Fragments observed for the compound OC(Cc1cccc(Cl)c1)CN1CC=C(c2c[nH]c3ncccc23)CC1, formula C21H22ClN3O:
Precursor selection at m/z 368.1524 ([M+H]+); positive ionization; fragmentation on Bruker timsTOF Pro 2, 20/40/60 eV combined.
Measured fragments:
171.092  1.00 <C11H11N2+>
198.069  0.19 <C10H13ClNO+>
156.069  0.13 <C10H8N2+>
125.016  0.08 <C7H6Cl+>
131.061  0.04
151.033  0.03 <C9H8Cl+>
368.153  0.03 <C21H23ClN3O+>
119.060  0.03 <C7H7N2+>
154.066  0.02 <C11H8N+>
144.081  0.02 <C10H10N+>
Collision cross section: 192.9
